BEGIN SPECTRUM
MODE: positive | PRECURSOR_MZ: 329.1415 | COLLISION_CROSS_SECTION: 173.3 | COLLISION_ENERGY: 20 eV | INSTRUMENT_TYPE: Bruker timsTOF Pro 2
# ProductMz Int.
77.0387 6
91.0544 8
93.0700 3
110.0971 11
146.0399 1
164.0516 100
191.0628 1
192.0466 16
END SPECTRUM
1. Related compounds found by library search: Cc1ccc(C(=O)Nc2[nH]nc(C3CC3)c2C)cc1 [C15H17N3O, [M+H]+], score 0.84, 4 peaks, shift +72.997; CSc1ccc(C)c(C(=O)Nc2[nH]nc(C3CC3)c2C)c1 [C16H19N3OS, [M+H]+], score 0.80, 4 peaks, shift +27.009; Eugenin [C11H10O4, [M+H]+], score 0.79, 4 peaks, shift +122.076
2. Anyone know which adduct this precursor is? [M+H]+
3. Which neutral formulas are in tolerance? C17H17FN4O2 (+2.0 ppm), C9H21FN6O4S (+4.0 ppm), C13H25FO6S (-4.2 ppm), C17H20N4OS (-4.8 ppm), C11H19F3N4O4 (-4.9 ppm); 51 CHNOPSFCl formulas within 10 ppm
4. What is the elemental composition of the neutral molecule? C17H17FN4O2
5. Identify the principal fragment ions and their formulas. 192.0466 C10H7FNO2+; 164.0516 C9H7FNO+; 110.0971 C7H12N+; 93.0700 C7H9+; 91.0544 C7H7+; 77.0387 C6H5+
6. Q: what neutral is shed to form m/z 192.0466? C7H11N3
7. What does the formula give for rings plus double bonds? 11
8. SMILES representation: C#CCCC1(CCNC(=O)CC2C(=O)Nc3c(F)cccc32)N=N1
9. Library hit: N-{2-[3-(but-3-yn-1-yl)-3H-diazirin-3-yl]ethyl}-2-(7-fluoro-2-oxo-2,3-dihydro-1H-indol-3-yl)acetamide
